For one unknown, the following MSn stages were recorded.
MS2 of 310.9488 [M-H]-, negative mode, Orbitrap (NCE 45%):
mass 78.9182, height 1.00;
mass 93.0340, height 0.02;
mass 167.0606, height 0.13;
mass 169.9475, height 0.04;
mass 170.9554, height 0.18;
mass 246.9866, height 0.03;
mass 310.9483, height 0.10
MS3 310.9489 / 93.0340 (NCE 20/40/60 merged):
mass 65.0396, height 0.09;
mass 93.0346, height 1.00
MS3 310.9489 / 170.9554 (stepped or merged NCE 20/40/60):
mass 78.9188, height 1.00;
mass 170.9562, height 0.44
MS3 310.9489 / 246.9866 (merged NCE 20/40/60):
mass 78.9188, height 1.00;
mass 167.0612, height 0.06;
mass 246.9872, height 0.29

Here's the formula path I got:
C11H8BrN2O2S-, minus C6H4O2S gives C5H4BrN2-
Chemical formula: C11H9BrN2O2S. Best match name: N-(5-bromopyridin-2-yl)benzenesulfonamide. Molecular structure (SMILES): c1cccc(S(=O)(=O)Nc2ccc(Br)cn2)c1.
